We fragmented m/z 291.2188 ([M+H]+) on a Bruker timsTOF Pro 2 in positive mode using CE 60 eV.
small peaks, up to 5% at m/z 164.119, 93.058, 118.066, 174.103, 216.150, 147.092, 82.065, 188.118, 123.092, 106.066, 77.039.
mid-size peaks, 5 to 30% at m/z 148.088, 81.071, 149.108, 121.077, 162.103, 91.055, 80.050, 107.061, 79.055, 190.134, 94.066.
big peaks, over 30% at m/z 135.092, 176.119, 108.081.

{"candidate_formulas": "C13H27FN4O2 (-1.0 ppm), C14H31N2O2P (-2.7 ppm), C16H26N4O (+3.0 ppm), C16H34S2 (+4.6 ppm), C13H30N4OS (-8.6 ppm); 8 CHNOPSFCl formulas within 10 ppm", "formula": "C16H26N4O", "rdbe": "6", "smiles": "Cc1nc2c(c(N3CCC(NCCO)CC3)n1)CCCC2", "name": "2-{[1-(2-methyl-5,6,7,8-tetrahydroquinazolin-4-yl)piperidin-4-yl]amino}ethan-1-ol"}
